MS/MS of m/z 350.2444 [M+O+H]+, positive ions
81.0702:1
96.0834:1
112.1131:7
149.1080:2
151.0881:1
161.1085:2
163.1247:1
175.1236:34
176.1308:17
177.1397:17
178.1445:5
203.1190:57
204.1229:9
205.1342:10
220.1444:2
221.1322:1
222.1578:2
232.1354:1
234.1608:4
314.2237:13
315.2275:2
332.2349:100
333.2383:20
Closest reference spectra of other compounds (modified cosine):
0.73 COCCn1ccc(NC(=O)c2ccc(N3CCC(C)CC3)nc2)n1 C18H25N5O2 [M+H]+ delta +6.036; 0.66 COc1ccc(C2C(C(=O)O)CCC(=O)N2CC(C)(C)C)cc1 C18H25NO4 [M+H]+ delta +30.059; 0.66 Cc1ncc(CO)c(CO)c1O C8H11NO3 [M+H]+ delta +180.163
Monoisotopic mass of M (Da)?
333.2416
Formula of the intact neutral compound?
C19H31N3O2
Structure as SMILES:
CCC(C)c1nc(C)c(CC(=O)N2CCCC(C)(O)CC2)c(C)n1
Instrument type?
Bruker timsTOF Pro 2
Energy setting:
40 eV
Collision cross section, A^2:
191.4
